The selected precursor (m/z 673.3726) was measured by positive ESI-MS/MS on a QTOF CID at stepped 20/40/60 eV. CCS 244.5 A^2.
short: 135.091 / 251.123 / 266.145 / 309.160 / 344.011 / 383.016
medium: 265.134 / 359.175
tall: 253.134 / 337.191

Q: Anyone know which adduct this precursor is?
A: [2M+H]+
Q: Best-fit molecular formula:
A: C21H24N2O2
Q: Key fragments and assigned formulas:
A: 337.191 C21H25N2O2+, 265.134 C17H17N2O+, 253.134 C16H17N2O+, 135.091 C8H11N2+
Q: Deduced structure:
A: O=C(Cc1ccccc1)N1CCc2ccc(NC3CCOCC3)cc21
Q: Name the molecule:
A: 1-{6-[(oxan-4-yl)amino]-2,3-dihydro-1H-indol-1-yl}-2-phenylethan-1-one
